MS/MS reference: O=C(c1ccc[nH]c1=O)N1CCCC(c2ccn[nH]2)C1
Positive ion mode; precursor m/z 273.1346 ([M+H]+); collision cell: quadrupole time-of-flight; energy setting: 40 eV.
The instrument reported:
70.066|5% C4H8N+;81.045|4% C4H5N2+;83.060|8% C4H7N2+;94.030|19% C5H4NO+;122.025|100% C6H4NO2+;123.093|8% C7H11N2+;135.092|9% C8H11N2+;152.119|49% C8H14N3+
